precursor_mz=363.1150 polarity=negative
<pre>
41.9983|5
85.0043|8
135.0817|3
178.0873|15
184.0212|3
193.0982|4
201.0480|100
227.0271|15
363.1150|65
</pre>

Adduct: [M-H]-
Neutral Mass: 364.1235
Candidate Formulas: C13H18F6N2O3 (+0.3 ppm), C12H23ClF2N2O6 (+2.8 ppm), C24H16N2O2 (+3.0 ppm), C18H18F2N2O4 (-3.3 ppm); 56 CHNOPSFCl formulas within 5 ppm
Formula: C18H18F2N2O4
Fragments: 227.0271 C9H5F2N2O3-; 201.0480 C8H7F2N2O2-; 178.0873 C10H12NO2-; 85.0043 C2HN2O2-; 41.9983 CNO-
Class: Benzenoids > Benzene and substituted derivatives > Phenylacetamides
Smiles: CCc1c(C(=O)NNC(=O)C(O)c2cc(F)cc(F)c2)ccc(O)c1C
Instrument: Orbitrap ID-X
Collision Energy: 20% (normalized)
